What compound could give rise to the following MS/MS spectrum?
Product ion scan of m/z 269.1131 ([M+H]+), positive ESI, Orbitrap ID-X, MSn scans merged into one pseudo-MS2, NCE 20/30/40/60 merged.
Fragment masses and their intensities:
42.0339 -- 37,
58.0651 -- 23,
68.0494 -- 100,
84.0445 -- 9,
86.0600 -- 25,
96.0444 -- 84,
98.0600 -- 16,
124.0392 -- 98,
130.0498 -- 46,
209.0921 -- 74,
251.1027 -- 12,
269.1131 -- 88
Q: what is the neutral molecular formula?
C12H16N2O5
Tentative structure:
Cc1nc(C)c(C(=O)N2CCOCC2CC(=O)O)o1
